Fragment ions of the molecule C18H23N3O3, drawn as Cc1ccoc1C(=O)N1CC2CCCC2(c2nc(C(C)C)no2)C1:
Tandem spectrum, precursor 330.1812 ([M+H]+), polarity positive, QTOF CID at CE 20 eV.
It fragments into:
strong (>30%): 248.140 [C13H18N3O2+] 330.182 [C18H24N3O3+]
medium (5-30%): 109.029 [C6H5O2+] 178.098 [C9H12N3O+] 218.118 [C13H16NO2+]
weak (<5%): 136.076 [C8H10NO+] 206.093 [C10H12N3O2+] 220.145 [C12H18N3O+]
